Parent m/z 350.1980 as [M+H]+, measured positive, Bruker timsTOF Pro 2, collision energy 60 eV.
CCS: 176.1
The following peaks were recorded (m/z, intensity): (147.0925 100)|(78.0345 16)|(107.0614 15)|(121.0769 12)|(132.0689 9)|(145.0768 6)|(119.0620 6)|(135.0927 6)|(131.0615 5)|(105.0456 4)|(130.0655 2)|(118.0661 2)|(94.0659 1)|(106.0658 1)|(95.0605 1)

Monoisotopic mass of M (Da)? 349.1903. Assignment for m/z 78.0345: C5H4N+. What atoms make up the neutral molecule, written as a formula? C20H23N5O. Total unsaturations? 12. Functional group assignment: tertiary amine, aniline nitrogen, benzene ring, pyridine. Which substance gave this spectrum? 1-[2-(3-phenyl-1,2,4-oxadiazol-5-yl)ethyl]-4-(pyridin-2-yl)-1,4-diazepane. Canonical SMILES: c1ccc(-c2noc(CCN3CCCN(c4ccccn4)CC3)n2)cc1.
